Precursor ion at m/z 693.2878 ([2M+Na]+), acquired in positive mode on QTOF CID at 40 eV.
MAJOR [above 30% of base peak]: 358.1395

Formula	C17H17N7O
Fragments	358.1395 C17H17N7NaO+
